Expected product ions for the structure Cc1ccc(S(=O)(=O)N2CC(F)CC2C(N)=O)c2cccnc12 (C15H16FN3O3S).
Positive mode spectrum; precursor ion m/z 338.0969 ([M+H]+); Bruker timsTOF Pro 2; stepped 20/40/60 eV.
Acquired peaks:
strong (>30%): 143.0733 [C10H9N+] 338.0973 [C15H17FN3O3S+]
medium (5-30%): 142.0653 [C10H8N+]
weak (<5%): 115.0548 160.0753 208.0424 [C10H10NO2S+]
CCS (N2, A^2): 171.2
